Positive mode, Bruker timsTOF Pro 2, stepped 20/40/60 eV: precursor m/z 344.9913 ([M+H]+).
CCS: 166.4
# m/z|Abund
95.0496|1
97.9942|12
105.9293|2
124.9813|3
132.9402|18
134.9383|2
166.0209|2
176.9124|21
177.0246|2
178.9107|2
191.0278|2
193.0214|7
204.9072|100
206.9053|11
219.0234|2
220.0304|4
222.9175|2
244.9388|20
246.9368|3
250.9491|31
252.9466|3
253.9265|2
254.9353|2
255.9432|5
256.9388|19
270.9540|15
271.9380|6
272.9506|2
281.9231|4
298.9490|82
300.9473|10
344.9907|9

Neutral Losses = C2H6O (ethanol) to 298.9490, C3H6O2 (C3H6O2 (methyl acetate or propionic acid)) to 270.9540, C4H8O2 (C4H8O2) to 256.9388
Formula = C12H13BrN2O3S
Smiles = C#CCCCC(=O)Nc1nc(C(=O)OCC)c(Br)s1
Name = ethyl 5-bromo-2-(hex-5-ynamido)-1,3-thiazole-4-carboxylate
